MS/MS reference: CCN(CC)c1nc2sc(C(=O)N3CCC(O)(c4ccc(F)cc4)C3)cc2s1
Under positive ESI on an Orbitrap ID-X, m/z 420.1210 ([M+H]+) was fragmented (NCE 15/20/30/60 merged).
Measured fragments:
MZ	Relative intensity	Annotation
56.049	9.5	C3H6N+
88.021	7.6
112.951	5.3
115.054	5.2	C9H7+
116.053	27.3
133.045	5.5	C9H6F+
135.060	10.3	C9H8F+
154.973	11.1	C5H3N2S2+
162.071	32.9	C10H9FN+
183.005	17.2	C7H7N2S2+
190.066	6.3	C11H9FNO+
211.000	22.6
211.036	78.8
239.031	100.0	C10H11N2OS2+
402.111	54.5	C20H21FN3OS2+
420.121	15.1	C20H23FN3O2S2+
